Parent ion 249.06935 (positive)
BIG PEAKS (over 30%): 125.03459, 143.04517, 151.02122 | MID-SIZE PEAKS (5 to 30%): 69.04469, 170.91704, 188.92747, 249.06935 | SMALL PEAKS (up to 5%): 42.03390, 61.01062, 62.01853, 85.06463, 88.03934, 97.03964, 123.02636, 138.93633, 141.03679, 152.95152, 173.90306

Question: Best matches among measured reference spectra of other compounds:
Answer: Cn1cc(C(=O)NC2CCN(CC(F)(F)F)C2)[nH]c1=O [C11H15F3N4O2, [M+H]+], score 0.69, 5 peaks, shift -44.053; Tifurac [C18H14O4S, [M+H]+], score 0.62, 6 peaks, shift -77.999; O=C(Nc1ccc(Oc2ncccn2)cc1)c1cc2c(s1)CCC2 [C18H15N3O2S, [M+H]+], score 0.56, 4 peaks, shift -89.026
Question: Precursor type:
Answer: [M+H]+
Question: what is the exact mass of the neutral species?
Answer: 248.0619
Question: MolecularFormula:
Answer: C12H12N2O2S
Question: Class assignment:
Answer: Organic oxygen compounds > Organooxygen compounds > Carbonyl compounds
Question: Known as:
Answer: Enoximone
Question: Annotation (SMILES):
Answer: CSc1ccc(C(=O)c2[nH]c(=O)[nH]c2C)cc1
Question: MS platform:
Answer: Orbitrap ID-X
Question: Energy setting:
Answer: 30% (normalized)
